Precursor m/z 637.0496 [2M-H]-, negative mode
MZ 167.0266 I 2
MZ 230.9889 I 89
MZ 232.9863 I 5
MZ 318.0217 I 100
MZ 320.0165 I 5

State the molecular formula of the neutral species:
C12H14ClNO5S
Major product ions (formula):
318.0217 C12H13ClNO5S-; 230.9889 C9H8ClO3S-
Annotated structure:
CC1Cc2cc(S(=O)(=O)N(C)CC(=O)O)cc(Cl)c2O1
MS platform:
Bruker timsTOF Pro 2
Which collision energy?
40 eV
Collision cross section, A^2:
226.4
